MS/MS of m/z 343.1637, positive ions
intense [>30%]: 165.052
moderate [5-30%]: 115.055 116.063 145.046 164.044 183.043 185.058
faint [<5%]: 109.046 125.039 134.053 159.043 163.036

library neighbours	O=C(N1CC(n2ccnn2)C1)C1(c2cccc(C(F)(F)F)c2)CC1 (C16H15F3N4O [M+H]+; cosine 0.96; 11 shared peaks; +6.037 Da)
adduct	[M+H]+
formula	C17H21F3N2O2
fragments	185.058 C10H8F3+; 183.043 C10H6F3+; 159.043 C8H6F3+
smiles	C1C(CN)OCCCN1C(=O)C1(c2ccc(C(F)(F)F)cc2)CC1
name	1-(4-{1-[4-(trifluoromethyl)phenyl]cyclopropanecarbonyl}-1,4-oxazepan-2-yl)methanamine
instrument	Bruker timsTOF Pro 2
collision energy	60 eV
ccs	178.7
